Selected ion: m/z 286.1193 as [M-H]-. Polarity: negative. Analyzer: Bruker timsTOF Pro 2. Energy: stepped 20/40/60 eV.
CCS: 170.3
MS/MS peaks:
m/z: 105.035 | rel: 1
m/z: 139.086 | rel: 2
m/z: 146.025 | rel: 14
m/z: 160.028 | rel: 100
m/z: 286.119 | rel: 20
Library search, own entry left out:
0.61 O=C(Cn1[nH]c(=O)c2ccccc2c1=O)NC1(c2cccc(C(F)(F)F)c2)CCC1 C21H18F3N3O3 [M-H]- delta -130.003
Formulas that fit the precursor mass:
C13H19F2N3S (-0.7 ppm), C15H17N3O3 (-1.4 ppm), C14H22ClNO3 (-7.8 ppm); 25 CHNOPSFCl formulas within 10 ppm
Top-ranked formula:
C15H17N3O3
Annotate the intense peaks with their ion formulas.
160.028 C8H4N2O2-; 146.025 C8H4NO2-
Connectivity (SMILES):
c1ccc2c(=O)[nH]n(CC(=O)NCC3CCC3)c(=O)c2c1
Identify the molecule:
N-(cyclobutylmethyl)-2-(1,4-dioxo-1,2,3,4-tetrahydrophthalazin-2-yl)acetamide
